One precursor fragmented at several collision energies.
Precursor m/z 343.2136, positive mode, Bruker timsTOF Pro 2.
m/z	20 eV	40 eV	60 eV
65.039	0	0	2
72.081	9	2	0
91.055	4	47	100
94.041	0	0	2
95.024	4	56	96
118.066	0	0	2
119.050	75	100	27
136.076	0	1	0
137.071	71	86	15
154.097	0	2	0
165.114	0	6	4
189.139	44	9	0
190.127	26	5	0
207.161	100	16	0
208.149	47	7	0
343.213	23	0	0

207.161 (C11H19N4+) rules the low-energy spectrum, and 91.055 (C7H7+) rules the high-energy one.
1. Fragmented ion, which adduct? [M+H]+
2. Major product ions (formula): 207.161 C11H19N4+, 189.139 C12H17N2+, 137.071 C7H9N2O+, 119.050 C8H7O+, 95.024 C4H3N2O+, 91.055 C7H7+
3. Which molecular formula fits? C19H26N4O2
4. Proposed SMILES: C(=O)(NC(C)C(C)NC(=O)c1cnn(CCC)c1)c1ccccc1C
